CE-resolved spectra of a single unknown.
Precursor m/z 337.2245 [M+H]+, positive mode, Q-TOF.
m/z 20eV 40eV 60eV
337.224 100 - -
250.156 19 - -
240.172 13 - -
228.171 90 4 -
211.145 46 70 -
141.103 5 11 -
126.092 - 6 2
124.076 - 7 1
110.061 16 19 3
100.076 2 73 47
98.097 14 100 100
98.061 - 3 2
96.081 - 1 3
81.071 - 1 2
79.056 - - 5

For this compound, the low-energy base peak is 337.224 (C17H29N4O3+) and the high-energy base peak is 98.097 (C6H12N+).
Which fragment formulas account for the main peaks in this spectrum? 250.156 C13H20N3O2+, 240.172 C12H22N3O2+, 228.171 C11H22N3O2+, 211.145 C11H19N2O2+, 141.103 C7H13N2O+, 110.061 C6H8NO+, 100.076 C5H10NO+, 98.097 C6H12N+
Which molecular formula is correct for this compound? C17H28N4O3
SMILES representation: Cc1noc(C)c1CNC(=O)N1CCC(CN2CCOCC2)CC1
